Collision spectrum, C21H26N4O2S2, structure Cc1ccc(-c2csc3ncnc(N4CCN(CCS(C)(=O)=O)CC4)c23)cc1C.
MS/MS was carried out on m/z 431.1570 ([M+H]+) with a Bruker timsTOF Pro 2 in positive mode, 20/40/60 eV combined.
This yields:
431.1573 999 (C21H27N4O2S2+), 282.1065 976 (C16H16N3S+), 268.0905 172 (C15H14N3S+), 308.1219 120 (C18H18N3S+), 323.1323 80 (C18H19N4S+), 284.1055 79, 256.0911 52 (C14H14N3S+), 280.0908 50 (C16H14N3S+), 150.0585 40 (C5H12NO2S+), 241.0799 40 (C14H13N2S+), 266.0762 38 (C15H12N3S+), 267.0821 36, 254.0767 32, 253.0741 32, 239.0637 30 (C14H11N2S+), 176.0754 28 (C7H14NO2S+)
CCS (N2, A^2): 197.7
